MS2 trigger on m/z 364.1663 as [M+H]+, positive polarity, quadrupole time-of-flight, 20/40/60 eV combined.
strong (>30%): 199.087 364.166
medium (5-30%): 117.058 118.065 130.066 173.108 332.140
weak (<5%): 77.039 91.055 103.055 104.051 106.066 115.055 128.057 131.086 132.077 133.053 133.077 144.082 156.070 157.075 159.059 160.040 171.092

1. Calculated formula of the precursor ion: C21H22N3O3+
2. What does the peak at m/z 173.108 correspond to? C11H13N2+
3. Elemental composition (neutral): C21H21N3O3
4. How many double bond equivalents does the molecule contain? 13
5. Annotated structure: COC(=O)c1cccc(NC(=O)c2c(C)nn(-c3ccccc3)c2C)c1C
